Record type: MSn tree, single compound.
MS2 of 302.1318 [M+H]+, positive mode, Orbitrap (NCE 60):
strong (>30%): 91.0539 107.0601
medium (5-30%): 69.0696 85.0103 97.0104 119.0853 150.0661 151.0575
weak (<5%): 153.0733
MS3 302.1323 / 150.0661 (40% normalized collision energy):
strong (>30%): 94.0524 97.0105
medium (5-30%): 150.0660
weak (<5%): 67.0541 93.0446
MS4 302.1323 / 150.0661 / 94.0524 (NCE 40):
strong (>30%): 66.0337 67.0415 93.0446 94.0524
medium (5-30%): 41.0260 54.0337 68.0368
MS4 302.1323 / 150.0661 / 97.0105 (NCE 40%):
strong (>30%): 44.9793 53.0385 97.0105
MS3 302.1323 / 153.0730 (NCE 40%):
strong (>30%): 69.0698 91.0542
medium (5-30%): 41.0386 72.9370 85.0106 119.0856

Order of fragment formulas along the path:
C16H20N3OS+, minus C9H12S gives C7H8N3O+, minus C2H2NO gives C5H6N2+
C16H20N3OS+, minus C7H7N3O gives C9H13S+
{"formula": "C16H19N3OS", "smiles": "O=C(NCCc1cncnc1)C1(c2cccs2)CCCC1"}
